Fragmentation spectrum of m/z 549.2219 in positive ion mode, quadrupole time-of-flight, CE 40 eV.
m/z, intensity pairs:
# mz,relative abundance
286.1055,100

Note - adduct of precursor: [2M+Na]+. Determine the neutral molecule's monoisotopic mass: 263.1158. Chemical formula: C14H17NO4.
